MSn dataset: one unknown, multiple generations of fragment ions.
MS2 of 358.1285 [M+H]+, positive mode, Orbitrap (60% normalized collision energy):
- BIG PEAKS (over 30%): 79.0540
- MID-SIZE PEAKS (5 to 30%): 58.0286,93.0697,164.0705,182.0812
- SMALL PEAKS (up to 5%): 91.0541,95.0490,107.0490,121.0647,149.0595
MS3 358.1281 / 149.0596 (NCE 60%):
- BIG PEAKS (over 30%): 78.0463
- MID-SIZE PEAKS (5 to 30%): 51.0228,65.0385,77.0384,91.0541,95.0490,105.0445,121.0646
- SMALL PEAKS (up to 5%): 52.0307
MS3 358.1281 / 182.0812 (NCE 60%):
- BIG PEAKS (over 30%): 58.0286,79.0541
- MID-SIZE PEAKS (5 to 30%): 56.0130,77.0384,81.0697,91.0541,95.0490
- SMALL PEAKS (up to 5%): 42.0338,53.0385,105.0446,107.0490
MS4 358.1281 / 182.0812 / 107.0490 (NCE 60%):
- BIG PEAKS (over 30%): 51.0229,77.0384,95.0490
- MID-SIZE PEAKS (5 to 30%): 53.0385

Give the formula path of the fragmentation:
C19H20NO6+, minus C10H11NO4 gives C9H9O2+
C19H20NO6+, minus C10H8O3 gives C9H12NO3+, minus C2H5NO2 gives C7H7O+
Molecular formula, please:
C19H19NO6
In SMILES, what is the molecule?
COc1ccc(C(=O)COC(=O)CN2C(=O)C3CC=CCC3C2=O)cc1
